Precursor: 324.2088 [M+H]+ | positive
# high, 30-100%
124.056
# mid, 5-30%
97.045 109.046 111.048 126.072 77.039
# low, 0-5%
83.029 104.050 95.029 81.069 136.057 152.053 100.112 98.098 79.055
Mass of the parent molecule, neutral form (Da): 323.2009. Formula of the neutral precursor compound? C17H26FN3O2. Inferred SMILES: CCC(CC)(CNC(=O)C(=O)Nc1ccc(F)c(C)c1)N(C)C. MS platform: Bruker timsTOF Pro 2. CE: 60 eV. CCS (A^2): 185.3.
